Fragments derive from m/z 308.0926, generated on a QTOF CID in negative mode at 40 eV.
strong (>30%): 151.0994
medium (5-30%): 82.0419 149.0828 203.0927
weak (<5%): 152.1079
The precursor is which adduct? [M-H]-
Calculate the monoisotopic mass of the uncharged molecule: 309.0993
From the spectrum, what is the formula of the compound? C13H16ClN5O2
What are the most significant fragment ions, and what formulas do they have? 151.0994 C7H11N4-, 149.0828 C7H9N4-, 82.0419 C3H4N3-
Deduced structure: c1nnc(C2CCCN(C(=O)Cc3c(C)noc3Cl)C2)[nH]1
